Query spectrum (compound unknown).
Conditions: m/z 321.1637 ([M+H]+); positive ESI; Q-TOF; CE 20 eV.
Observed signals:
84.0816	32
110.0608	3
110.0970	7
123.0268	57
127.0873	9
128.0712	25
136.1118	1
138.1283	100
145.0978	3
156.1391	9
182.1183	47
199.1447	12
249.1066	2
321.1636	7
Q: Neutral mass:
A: 320.1558
Q: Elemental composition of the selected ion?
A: C17H25N2O2S+
Q: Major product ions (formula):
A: 182.1183 C10H16NO2+; 138.1283 C9H16N+; 128.0712 C6H10NO2+; 123.0268 C7H7S+; 84.0816 C5H10N+
Q: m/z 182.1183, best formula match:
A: C10H16NO2+
Q: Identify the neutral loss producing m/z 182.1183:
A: C7H9NS
Q: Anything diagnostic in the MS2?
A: 84.0816 = tetrahydropyridinium (piperidine type)
Q: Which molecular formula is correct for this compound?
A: C17H24N2O2S
Q: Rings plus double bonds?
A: 7
Q: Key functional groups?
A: urea, piperidine, thiophene
Q: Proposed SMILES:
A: O=C(NC1CC1c1ccsc1)N1CCC(OC2CCC2)CC1
